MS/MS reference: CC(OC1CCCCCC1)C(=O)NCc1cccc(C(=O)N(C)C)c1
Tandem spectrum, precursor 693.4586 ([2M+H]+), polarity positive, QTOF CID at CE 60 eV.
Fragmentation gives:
91.0542 : 21, 97.1011 : 22, 119.0495 : 253, 162.0917 : 848, 179.1178 : 495, 206.0818 : 1000, 251.1394 : 530
CCS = 271.1
